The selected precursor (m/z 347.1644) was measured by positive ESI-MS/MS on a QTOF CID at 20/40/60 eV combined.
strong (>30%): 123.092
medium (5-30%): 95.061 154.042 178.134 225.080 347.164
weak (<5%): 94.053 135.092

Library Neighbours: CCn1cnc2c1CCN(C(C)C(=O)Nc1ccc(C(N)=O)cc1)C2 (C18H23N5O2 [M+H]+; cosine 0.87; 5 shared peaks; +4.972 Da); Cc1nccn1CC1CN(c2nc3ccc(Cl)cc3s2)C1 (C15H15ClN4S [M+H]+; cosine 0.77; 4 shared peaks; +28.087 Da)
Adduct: [M+H]+
Neutral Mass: 346.1560
Candidate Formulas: C18H23ClN4O (+3.1 ppm), C10H24F2N6O3S (-7.9 ppm), C18H28F2S2 (-8.5 ppm), C11H19F5N6O (+8.9 ppm), C11H28ClN4O4P (+10.0 ppm); 66 CHNOPSFCl formulas within 10 ppm
Formula: C18H23ClN4O
Smiles: CCn1cnc2c1CCN(C(C)C(=O)Nc1cccc(Cl)c1C)C2
